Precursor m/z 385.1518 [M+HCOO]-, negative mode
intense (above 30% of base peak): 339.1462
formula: C18H20N4O3
precursor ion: C19H21N4O5-
groups: amide; methoxy; benzene ring
smiles: COc1ccc(NC(=O)Cn2c(C)cc(-c3nnc(C)o3)c2C)cc1
instrument: Orbitrap ID-X
collision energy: NCE 15
